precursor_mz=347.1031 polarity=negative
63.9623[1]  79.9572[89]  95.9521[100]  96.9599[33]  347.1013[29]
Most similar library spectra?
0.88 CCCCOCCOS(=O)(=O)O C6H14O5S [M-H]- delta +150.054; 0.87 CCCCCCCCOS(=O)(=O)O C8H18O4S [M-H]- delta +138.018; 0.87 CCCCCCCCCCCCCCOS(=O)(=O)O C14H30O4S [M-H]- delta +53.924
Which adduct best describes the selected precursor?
[M-H]-
exact_mass_neutral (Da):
348.1104
Write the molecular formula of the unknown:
C12H20N4O6S
MS2 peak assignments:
96.9599 HO4S-; 95.9521 O4S-; 79.9572 O3S-
What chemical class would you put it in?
Organic acids and derivatives / Carboxylic acids and derivatives
Output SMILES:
O=C(NC1CCNCC1)C1CCC2CN1C(=O)N2OS(=O)(=O)O
Structure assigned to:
Relebactam
Which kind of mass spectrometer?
Orbitrap ID-X, MSn scans merged into one pseudo-MS2
Which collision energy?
stepped or merged NCE 20/40/45/60
